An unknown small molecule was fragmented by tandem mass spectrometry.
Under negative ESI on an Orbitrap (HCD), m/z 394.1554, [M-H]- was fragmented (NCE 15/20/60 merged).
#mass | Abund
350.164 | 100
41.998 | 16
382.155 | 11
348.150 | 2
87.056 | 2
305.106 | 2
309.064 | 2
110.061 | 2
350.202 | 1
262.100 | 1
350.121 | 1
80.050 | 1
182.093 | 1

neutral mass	395.1612
fragments	382.155 C18H25ClN3O4-; 350.164 C18H25ClN3O2-; 41.998 CNO-
formula	C19H26ClN3O4
smiles	C1CN(C(=O)N(C)C)CCC1C(=O)NC(CC)(C(=O)O)c1ccc(Cl)cc1
